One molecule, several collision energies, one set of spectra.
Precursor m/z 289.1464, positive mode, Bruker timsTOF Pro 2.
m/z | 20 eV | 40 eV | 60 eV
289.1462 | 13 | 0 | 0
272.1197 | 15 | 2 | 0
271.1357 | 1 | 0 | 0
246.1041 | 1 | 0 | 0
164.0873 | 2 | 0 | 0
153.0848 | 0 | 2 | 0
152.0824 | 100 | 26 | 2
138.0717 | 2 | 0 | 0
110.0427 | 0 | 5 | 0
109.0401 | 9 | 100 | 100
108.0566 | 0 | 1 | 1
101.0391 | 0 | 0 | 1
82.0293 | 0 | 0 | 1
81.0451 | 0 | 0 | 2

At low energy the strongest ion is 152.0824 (C7H10N3O+), but at high energy 109.0401 (C5H5N2O+) outgrows it.
1. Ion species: [M+H]+
2. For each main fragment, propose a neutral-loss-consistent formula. 272.1197 C15H15FN3O+, 152.0824 C7H10N3O+, 109.0401 C5H5N2O+
3. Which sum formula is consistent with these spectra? C15H17FN4O
4. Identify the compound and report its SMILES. Cn1nccc1C(=O)N1CCNCC1c1cccc(F)c1
